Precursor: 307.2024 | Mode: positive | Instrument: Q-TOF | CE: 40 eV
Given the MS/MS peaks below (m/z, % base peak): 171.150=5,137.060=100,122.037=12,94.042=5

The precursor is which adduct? [M+H]+. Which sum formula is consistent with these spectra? C17H26N2O3. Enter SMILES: COc1cc(CN2CCN(C3CCOCC3)CC2)ccc1O.
